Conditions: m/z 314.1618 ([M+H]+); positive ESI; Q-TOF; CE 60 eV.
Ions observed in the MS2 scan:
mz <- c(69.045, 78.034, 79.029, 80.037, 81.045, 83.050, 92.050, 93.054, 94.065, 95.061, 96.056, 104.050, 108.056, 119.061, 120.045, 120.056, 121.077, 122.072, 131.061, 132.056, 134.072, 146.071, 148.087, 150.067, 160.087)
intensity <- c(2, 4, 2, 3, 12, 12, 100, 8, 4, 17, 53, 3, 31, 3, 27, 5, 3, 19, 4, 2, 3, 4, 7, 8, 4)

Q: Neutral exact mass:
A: 313.1539
Q: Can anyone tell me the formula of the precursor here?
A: C16H20N5O2+
Q: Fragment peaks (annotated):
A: 122.072 C6H8N3+, 120.045 C7H6NO+, 108.056 C5H6N3+, 96.056 C4H6N3+, 92.050 C6H6N+
Q: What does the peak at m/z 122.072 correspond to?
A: C6H8N3+
Q: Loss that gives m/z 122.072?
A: C10H12N2O2
Q: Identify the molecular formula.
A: C16H19N5O2
Q: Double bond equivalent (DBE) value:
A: 10
Q: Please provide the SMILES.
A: Cc1cnccc1C(=O)NC1CCOCC1Nc1ccncn1
Q: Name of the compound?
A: 3-methyl-N-[(3S,4S)-3-[(pyrimidin-4-yl)amino]oxan-4-yl]pyridine-4-carboxamide
